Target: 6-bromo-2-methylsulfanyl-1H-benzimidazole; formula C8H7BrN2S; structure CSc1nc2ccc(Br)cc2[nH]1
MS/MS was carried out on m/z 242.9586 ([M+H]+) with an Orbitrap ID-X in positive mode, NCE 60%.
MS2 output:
| m/z | rel. int. | ion |
|---|---|---|
| 105.0446 | 84 |  |
| 122.0058 | 144 |  |
| 131.0603 | 177 |  |
| 149.0168 | 709 | C7H5N2S+ |
| 163.0326 | 63 | C8H7N2S+ |
| 164.0404 | 75 | C8H8N2S+ |
| 195.9631 | 116 | C7H5BrN2+ |
| 227.9353 | 999 | C7H5BrN2S+ |
